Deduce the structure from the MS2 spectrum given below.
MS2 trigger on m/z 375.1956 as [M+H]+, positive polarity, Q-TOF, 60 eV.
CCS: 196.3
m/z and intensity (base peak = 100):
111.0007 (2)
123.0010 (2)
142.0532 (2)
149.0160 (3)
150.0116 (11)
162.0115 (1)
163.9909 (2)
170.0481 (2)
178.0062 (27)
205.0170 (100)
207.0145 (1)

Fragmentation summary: 205.0170 C10H6ClN2O+. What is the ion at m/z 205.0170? C10H6ClN2O+. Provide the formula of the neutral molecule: C20H27ClN4O. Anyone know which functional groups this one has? amide, secondary amine, benzene ring, piperidine, pyrazole, aryl chloride. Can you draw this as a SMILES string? CC(C)(C)n1cc(C(=O)NCC2CCCNC2)c(-c2ccccc2Cl)n1.
